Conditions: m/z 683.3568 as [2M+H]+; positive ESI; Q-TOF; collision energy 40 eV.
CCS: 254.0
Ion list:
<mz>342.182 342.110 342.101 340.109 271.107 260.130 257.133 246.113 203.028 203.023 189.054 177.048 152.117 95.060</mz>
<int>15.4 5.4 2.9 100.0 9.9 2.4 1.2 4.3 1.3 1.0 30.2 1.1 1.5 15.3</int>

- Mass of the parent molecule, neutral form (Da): 341.1739
- State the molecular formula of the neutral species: C19H23N3O3
- Report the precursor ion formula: C38H47N6O6+
- Annotate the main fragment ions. 342.182 C19H24N3O3+, 246.113 C14H16NO3+, 189.054 C11H9O3+, 95.060 C5H7N2+
- What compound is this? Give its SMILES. O1CC(C(=O)N(Cc2cnn(C)c2)C(C)C)=Cc2cccc(OC)c21
- What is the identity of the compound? 8-methoxy-N-[(1-methyl-1H-pyrazol-4-yl)methyl]-N-(propan-2-yl)-2H-chromene-3-carboxamide
